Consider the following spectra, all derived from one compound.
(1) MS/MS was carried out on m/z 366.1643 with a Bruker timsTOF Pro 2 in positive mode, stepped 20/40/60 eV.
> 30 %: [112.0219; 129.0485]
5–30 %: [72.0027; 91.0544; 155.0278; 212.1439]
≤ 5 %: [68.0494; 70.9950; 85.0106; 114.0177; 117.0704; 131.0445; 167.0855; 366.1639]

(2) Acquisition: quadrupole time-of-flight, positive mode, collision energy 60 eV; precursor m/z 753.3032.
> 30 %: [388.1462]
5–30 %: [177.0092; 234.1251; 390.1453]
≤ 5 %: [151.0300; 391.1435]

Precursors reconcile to 365.1570 from 366.1643 as [M+H]+, 365.1570 from 753.3032 as [2M+Na]+.
Elemental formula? C21H23N3OS
Determine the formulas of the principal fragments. from the [2M+Na]+ precursor, 388.1462 C21H23N3NaOS+, 234.1251 C15H17NNa+, 177.0092 C6H6N2NaOS+
Translate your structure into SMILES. Cc1csc(CNC(=O)NCCC(c2ccccc2)c2ccccc2)n1
